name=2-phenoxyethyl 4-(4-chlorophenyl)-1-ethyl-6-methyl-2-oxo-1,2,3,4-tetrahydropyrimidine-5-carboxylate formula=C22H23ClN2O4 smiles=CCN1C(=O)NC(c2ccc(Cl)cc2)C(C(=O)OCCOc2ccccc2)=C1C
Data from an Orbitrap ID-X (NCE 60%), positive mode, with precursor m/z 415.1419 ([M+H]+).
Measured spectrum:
# high (> 30 %)
166.0056 70.0649 42.0337
# mid (5–30 %)
138.9944 138.0105 163.0309 119.0854 93.0696 139.0060 121.0647 95.0489 165.0104 91.0540 128.0618
# low (≤ 5 %)
129.0102 103.0541 178.0421 137.0152 206.0737 105.0447
